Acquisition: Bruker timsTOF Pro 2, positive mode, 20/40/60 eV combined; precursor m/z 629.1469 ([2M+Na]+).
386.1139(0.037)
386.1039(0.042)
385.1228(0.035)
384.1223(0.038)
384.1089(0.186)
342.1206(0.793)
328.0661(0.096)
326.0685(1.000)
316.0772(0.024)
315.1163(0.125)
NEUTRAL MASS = 303.0790
FORMULA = C13H13N5O2S
PRECURSOR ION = C26H26N10NaO4S2+
